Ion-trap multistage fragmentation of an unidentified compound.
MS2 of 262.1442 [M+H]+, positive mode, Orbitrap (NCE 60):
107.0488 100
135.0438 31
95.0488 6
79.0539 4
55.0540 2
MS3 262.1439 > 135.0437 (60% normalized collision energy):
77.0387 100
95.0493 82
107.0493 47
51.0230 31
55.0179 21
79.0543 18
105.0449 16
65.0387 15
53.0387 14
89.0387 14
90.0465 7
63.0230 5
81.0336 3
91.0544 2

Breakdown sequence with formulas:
C15H20NO3+ -(C7H13NO)-> C8H7O2+
Formula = C15H19NO3
Smiles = O=C(CCC1CCC1)NCc1ccc(C(=O)O)cc1
